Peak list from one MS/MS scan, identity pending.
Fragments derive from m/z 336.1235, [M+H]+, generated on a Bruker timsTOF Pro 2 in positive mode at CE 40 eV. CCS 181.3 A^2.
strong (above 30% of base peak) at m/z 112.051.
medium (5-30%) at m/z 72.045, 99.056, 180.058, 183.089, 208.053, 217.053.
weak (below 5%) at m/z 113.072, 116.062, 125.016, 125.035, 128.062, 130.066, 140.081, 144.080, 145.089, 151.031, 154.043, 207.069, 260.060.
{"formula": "C15H18ClN5O2", "name": "1-{2-[2-(3-chlorophenyl)piperazin-1-yl]-2-oxoethyl}-4-methyl-4,5-dihydro-1H-1,2,4-triazol-5-one", "smiles": "Cn1cnn(CC(=O)N2CCNCC2c2cccc(Cl)c2)c1=O"}
